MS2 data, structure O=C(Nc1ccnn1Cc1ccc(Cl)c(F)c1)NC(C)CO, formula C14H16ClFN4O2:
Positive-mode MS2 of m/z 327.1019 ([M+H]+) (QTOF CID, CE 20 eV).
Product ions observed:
(76.0757 24%) C3H10NO+
(143.0064 81%) C7H5ClF+
(167.0937 11%)
(218.0747 14%)
(226.0547 100%) C10H10ClFN3+
(252.0338 39%) C11H8ClFN3O+
(327.1024 30%) C14H17ClFN4O2+
Collision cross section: 176.3
